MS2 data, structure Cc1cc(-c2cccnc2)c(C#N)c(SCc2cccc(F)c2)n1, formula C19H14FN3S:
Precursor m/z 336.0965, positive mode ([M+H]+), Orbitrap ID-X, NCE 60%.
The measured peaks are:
Mass, Int., label
109.0447, 24, C7H6F+
169.0760, 16, C11H9N2+
181.0625, 4, 
181.0763, 9, 
182.0713, 55, C11H8N3+
183.0790, 73, 
186.0246, 4, 
194.0713, 4, C12H8N3+
196.0868, 2, C12H10N3+
201.0480, 5, C11H9N2S+
212.0276, 46, C11H6N3S+
226.0434, 60, C12H8N3S+
227.0512, 100, C12H9N3S+
302.1088, 20, 
303.1169, 3, 
